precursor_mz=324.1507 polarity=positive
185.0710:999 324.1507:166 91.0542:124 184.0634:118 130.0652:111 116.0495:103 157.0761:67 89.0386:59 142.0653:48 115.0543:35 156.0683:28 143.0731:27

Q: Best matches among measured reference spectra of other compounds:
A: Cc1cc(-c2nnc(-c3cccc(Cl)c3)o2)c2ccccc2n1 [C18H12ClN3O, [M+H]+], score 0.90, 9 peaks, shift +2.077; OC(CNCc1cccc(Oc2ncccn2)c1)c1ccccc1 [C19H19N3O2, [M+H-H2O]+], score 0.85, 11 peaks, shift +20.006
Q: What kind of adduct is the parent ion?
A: [M+H]+
Q: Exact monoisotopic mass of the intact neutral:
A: 323.1434
Q: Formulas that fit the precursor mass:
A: C19H18FN3O (+0.1 ppm), C11H20ClF2N7 (-0.8 ppm), C9H16F3N9O (+1.3 ppm), C7H21F3N7O2P (-3.8 ppm), C15H27Cl2NO2 (+4.8 ppm); 18 CHNOPSFCl formulas within 5 ppm
Q: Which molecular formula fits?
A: C19H18FN3O
Q: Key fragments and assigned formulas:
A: 185.0710 C11H9N2O+, 184.0634 C11H8N2O+, 157.0761 C10H9N2+, 130.0652 C9H8N+, 116.0495 C8H6N+, 115.0543 C9H7+, 91.0542 C7H7+, 89.0386 C7H5+
Q: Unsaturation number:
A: 12
Q: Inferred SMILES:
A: Fc1ccccc1CCNCc1cccc(Oc2ncccn2)c1
Q: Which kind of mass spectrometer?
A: Orbitrap ID-X
Q: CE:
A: stepped or merged NCE 20/30/60
